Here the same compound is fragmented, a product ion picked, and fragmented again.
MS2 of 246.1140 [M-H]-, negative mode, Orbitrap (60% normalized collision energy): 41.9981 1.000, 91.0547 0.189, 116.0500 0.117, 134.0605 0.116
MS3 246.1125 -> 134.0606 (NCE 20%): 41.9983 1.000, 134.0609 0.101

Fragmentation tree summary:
C14H16NO3- -(C6H8O2)-> C8H8NO-
Formula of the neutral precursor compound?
C14H17NO3
Inferred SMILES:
Cc1ccc(C(=O)N2CCCC(C(=O)O)C2)cc1
